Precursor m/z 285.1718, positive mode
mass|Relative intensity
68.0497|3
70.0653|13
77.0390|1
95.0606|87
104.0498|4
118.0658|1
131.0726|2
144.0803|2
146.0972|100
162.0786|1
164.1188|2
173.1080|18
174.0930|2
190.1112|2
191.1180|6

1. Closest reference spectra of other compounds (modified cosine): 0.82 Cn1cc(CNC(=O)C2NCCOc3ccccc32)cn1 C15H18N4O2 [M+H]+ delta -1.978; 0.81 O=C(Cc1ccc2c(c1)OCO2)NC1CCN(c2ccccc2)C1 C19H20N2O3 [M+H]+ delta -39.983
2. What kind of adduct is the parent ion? [M+H]+
3. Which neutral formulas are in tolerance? C16H20N4O (+2.9 ppm), C12H25FO6 (+3.5 ppm), C10H22F2N4O3 (-5.2 ppm), C15H24O5 (+7.6 ppm), C13H26F2O2S (+8.3 ppm); 16 CHNOPSFCl formulas within 10 ppm
4. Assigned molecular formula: C16H20N4O
5. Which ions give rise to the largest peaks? 191.1180 C11H15N2O+, 173.1080 C11H13N2+, 146.0972 C10H12N+, 95.0606 C5H7N2+, 70.0653 C4H8N+
6. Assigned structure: Cc1c[nH]nc1CNC1CCCN(c2ccccc2)C1=O
7. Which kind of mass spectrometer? Bruker timsTOF Pro 2
8. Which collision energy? 40 eV
9. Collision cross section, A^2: 169.7
